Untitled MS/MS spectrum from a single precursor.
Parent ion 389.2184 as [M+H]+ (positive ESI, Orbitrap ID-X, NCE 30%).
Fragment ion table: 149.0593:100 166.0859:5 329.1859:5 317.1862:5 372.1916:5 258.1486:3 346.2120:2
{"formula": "C20H28N4O4", "smiles": "COc1cc(C)ccc1C(=O)N1CCC2(NC(=O)CCNC(N)=O)CCCC12"}
